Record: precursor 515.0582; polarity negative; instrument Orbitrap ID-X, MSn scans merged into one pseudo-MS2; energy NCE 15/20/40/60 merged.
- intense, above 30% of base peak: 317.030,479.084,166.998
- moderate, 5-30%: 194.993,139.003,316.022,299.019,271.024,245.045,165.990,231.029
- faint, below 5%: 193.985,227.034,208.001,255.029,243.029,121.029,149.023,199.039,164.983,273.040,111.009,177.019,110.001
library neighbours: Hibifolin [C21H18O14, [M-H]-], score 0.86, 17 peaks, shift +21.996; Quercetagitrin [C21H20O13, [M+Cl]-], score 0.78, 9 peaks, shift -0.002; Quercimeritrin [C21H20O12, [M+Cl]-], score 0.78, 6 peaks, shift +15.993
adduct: [M+Cl]-
formula: C21H20O13
neutral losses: ClH (hydrogen chloride) to 479.084
np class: Shikimates and Phenylpropanoids / Flavonoids / Flavonols
name: Gossypin
smiles: O=c1c(O)c(-c2ccc(O)c(O)c2)oc2c(OC3OC(CO)C(O)C(O)C3O)c(O)cc(O)c12
main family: Crassulaceae
